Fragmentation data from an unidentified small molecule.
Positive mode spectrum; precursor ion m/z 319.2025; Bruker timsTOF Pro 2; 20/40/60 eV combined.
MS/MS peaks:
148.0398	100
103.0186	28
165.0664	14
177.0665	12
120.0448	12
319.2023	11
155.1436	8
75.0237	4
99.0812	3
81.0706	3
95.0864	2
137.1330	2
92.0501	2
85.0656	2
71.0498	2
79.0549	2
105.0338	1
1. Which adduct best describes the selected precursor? [M+H]+
2. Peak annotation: 177.0665 C9H9N2O2+, 165.0664 C8H9N2O2+, 155.1436 C10H19O+, 148.0398 C8H6NO2+, 120.0448 C7H6NO+, 103.0186 C7H3O+, 75.0237 C6H3+
3. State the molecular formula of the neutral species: C18H26N2O3
4. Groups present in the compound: amide, benzene ring
5. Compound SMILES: CC(C)(C)C1OCCCC1CNC(=O)c1ccc(C(N)=O)cc1
